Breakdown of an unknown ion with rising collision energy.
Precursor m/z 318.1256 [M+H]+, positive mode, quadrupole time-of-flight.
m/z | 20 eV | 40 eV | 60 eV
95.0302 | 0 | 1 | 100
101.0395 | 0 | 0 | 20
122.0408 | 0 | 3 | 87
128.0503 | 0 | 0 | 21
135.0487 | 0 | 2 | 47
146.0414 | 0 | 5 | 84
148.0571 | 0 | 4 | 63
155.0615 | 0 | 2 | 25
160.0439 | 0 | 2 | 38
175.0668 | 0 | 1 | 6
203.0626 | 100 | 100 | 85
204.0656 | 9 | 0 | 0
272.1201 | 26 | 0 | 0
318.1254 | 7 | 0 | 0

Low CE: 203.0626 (C11H8FN2O+) most intense. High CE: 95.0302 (C6H4F+) most intense.
{"formula": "C16H16FN3O3", "smiles": "Cc1cn(-c2ccc(F)cc2)nc1C(=O)NC(C(=O)O)C1CC1"}
